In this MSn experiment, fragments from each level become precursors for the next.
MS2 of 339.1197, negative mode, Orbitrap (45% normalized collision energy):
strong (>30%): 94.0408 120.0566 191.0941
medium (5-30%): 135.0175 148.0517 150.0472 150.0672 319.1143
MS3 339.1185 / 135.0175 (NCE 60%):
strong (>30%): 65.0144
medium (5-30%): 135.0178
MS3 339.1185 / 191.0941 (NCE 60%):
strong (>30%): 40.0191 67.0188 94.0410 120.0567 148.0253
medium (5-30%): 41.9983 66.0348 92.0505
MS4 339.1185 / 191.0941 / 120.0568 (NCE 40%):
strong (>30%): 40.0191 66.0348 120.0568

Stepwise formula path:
C14H14F3N6O-, minus C10H12N4O gives C4H2F3N2-
C14H14F3N6O-, minus C5H3F3N2 gives C9H11N4O-, minus C3H5NO gives C6H6N3-
ADDUCT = [M-H]-
FORMULA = C14H15F3N6O
SMILES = O=C(C1CCc2n[nH]nc2C1)N1CCn2c(cnc2C(F)(F)F)C1
